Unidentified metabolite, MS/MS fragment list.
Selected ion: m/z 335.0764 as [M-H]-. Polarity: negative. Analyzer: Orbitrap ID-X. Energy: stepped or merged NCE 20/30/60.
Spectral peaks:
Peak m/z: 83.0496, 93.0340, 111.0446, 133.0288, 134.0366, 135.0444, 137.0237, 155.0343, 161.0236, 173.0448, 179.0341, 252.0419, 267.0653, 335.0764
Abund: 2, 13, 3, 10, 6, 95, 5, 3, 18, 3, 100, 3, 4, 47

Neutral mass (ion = [M-H]-): 335.0764 + 1.0073 = 336.0837 Da.
Even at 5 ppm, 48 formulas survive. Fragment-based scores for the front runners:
C17H17FO4S +1.5 ppm, 99%
C14H18F2O5S -1.9 ppm, 100%
C16H16O8 -2.5 ppm, 97%
Equal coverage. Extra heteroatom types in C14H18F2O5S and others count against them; C16H16O8 stands (-2.5 ppm, RDBE 9).
Candidate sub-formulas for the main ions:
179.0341 C9H7O4-, loss of C7H8O4; caffeate
161.0236 C9H5O3-, loss of C7H10O5
137.0237 C7H5O3-, loss of C9H10O5
135.0444 C8H7O2-, loss of C8H8O6
134.0366 C8H6O2-, loss of C8H9O6
133.0288 C8H5O2-, loss of C8H10O6
93.0340 C6H5O-, loss of C10H10O7
Assigned: 5-O-Caffeoylshikimic acid / C16H16O8 / O=C(C=Cc1ccc(O)c(O)c1)OC1CC(C(=O)O)=CC(O)C1O
Natural-product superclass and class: Shikimates and Phenylpropanoids > Phenylpropanoids (C6-C3) > Cinnamic acids and derivatives
